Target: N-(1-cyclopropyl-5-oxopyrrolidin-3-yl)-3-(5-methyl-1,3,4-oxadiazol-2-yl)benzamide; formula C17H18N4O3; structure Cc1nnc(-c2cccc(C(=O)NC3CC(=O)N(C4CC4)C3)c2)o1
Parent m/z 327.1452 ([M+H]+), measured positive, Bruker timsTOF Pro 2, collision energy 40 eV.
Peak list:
68.050	10	C4H6N+
69.070	3
82.029	2	C4H4NO+
96.044	4	C5H6NO+
96.081	100	C6H10N+
118.029	3	C7H4NO+
124.076	84	C7H10NO+
144.045	6	C9H6NO+
148.039	4	C8H6NO2+
159.056	6	C9H7N2O+
161.071	5	C9H9N2O+
162.066	3	C8H8N3O+
187.050	13	C10H7N2O2+
200.082	8	C11H10N3O+
204.077	8	C10H10N3O2+
228.076	2	C12H10N3O2+
